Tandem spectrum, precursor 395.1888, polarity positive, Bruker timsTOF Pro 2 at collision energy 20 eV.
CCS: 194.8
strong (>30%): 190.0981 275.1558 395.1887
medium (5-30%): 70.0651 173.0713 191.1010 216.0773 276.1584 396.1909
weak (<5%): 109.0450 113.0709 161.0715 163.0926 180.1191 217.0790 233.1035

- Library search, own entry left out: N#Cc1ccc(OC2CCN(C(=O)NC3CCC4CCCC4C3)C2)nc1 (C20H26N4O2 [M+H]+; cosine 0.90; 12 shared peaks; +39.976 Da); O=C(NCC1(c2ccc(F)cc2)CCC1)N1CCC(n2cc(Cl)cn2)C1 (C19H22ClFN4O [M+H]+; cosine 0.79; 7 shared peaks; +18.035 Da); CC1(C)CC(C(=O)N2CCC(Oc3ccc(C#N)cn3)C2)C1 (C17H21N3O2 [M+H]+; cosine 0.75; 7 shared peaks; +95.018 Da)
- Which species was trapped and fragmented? [M+H]+
- What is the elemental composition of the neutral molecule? C22H23FN4O2
- Resolved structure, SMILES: N#Cc1ccc(OC2CCN(C(=O)NCC3(c4ccccc4F)CCC3)C2)nc1
